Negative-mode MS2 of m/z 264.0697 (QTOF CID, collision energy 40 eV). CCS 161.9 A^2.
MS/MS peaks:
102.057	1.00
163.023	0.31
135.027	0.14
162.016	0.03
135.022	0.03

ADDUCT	[M-H]-
NEUTRAL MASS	265.0773
PRECURSOR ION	C13H14NO3S-
FORMULA	C13H15NO3S
RDBE	7
SMILES	CCN(CC(=O)O)C(=O)C1CSc2ccccc21
NAME	2-[1-(2,3-dihydro-1-benzothiophen-3-yl)-N-ethylformamido]acetic acid
